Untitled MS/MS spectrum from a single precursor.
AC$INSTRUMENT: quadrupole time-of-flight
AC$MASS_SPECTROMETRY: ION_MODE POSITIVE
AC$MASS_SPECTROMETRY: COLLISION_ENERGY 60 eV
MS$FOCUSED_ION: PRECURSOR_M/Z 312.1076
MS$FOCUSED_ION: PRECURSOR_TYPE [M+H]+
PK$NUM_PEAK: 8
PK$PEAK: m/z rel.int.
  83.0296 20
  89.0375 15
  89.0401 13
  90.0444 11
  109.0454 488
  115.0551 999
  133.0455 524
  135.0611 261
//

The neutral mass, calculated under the [M+H]+ assumption, is 312.1076 - 1.0073 = 311.1003 Da.
Within 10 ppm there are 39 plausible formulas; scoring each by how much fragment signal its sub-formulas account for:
C10H13F4N5O2 -0.7 ppm, 100%
C15H16ClF2N3 +0.8 ppm, 100%
C15H18FNO3S +3.8 ppm, 100%
C16H11F2N5 +6.7 ppm, 100%
Fragment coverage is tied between C15H18FNO3S and C16H11F2N5; the assignment is C15H18FNO3S (+3.8 ppm, RDBE 7).
With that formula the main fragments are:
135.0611 C9H8F+, loss of C6H11NO3S
133.0455 C9H6F+, loss of C6H13NO3S
109.0454 C7H6F+, loss of C8H13NO3S; fluorobenzyl
Interpreted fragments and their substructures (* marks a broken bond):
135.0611 *C1(c2cccc(F)c2)CC1
133.0455 *C1(c2cccc(F)c2)CC1
Annotated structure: 1-(3-fluorophenyl)-N-[(2S,3S)-2-methyl-1,1-dioxo-1lambda6-thiolan-3-yl]cyclopropane-1-carboxamide (C15H18FNO3S), CC1C(NC(=O)C2(c3cccc(F)c3)CC2)CCS1(=O)=O
